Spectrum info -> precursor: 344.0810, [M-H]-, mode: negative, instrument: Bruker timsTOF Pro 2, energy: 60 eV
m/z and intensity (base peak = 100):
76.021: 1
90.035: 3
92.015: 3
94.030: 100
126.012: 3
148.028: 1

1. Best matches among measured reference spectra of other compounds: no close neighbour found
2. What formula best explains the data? C17H16ClN3O3
3. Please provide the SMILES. O=C(NC1CCCN(c2ccccc2Cl)C1=O)c1cccc(=O)[nH]1
